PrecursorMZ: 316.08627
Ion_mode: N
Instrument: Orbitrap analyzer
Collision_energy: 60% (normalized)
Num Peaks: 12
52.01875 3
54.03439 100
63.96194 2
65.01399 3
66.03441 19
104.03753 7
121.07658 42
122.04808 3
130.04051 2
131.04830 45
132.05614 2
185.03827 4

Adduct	[M-H]-
Neutral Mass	317.0946
Formula	C14H15N5O2S
Precursor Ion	C14H14N5O2S-
Name	3-cyclopropyl-N-(1H-indazol-4-yl)-1-methyl-1H-pyrazole-5-sulfonamide
Smiles	Cn1nc(C2CC2)cc1S(=O)(=O)Nc1cccc2[nH]ncc12
